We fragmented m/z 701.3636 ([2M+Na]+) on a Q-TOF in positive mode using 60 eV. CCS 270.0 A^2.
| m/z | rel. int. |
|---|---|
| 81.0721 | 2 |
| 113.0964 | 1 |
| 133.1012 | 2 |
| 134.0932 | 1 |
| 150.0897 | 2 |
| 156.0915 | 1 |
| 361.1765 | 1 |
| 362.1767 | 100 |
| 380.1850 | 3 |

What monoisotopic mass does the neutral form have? 339.1868
Formula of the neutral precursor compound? C18H29NO3S
What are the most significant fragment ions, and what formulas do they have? 362.1767 C18H29NNaO3S+
SMILES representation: COC1CCC(N(C)S(=O)(=O)c2c(C)c(C)cc(C)c2C)CC1
